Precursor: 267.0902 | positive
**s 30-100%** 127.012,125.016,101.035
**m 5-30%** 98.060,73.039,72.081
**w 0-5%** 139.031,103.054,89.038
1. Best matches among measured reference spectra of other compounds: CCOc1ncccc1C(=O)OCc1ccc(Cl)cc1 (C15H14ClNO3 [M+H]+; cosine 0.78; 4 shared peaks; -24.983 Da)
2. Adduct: [M+H]+
3. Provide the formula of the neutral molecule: C13H15ClN2O2
4. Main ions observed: 125.016 C7H6Cl+; 101.035 C3H5N2O2+; 98.060 C5H8NO+
5. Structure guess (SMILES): CC(C)(CN1C(=O)CNC1=O)c1cccc(Cl)c1
6. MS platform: Bruker timsTOF Pro 2
7. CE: 40 eV
8. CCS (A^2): 156.5
